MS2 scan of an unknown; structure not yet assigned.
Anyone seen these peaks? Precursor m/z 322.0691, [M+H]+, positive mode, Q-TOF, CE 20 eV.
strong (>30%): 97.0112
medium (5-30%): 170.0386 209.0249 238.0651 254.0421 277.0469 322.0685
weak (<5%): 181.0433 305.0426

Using [M+H]+, the arithmetic 322.0691 - 1.0073 gives 321.0618 Da for M.
10 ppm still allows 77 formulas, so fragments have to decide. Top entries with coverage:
C11H16FN3O3S2 +0.3 ppm, 100%
C9H10F3N7OS -0.4 ppm, 100%
C12H20NO3PS2 -1.2 ppm, 100%
C14H15N3O2S2 +3.9 ppm, 100%
Parsimony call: C14H15N3O2S2 (+3.9 ppm, RDBE 9) beats C11H16FN3O3S2, which covers the fragments equally but needs more heteroatom kinds.
Fragment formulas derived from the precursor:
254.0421 C10H12N3OS2+, loss of C4H4O
238.0651 C10H12N3O2S+, loss of C4H4S
209.0249 C8H7N3O2S+, loss of C6H9S
170.0386 C6H8N3OS+, loss of C8H8OS
97.0112 C5H5S+, loss of C9H11N3O2S
The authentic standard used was N-[4-({[(thiophen-2-yl)methyl]carbamoyl}methyl)-1,3-thiazol-2-yl]cyclopropanecarboxamide, C14H15N3O2S2, SMILES O=C(Cc1csc(NC(=O)C2CC2)n1)NCc1cccs1.
